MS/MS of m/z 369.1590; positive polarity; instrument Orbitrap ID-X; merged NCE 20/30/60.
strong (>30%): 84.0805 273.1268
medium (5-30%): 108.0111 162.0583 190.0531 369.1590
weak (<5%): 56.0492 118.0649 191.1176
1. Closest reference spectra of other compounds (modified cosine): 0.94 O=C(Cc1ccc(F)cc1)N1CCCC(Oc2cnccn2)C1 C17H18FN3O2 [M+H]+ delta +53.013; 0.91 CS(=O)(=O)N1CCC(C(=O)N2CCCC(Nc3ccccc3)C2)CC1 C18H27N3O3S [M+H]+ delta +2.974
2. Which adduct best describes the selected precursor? [M+H]+
3. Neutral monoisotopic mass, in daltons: 368.1518
4. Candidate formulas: C16H24N4O4S (-0.3 ppm), C16H21F5N2O2 (-1.6 ppm), C9H21F5N8S (-3.5 ppm), C17H25N2O5P (+4.4 ppm); 42 CHNOPSFCl formulas within 5 ppm
5. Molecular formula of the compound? C16H24N4O4S
6. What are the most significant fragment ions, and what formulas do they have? 273.1268 C12H21N2O3S+, 162.0583 C6H12NO2S+, 84.0805 C5H10N+
7. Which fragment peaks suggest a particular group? 84.0805 = tetrahydropyridinium (piperidine type)
8. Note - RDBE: 7
9. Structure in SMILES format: CS(=O)(=O)N1CCC(C(=O)N2CCCC(Oc3cnccn3)C2)CC1
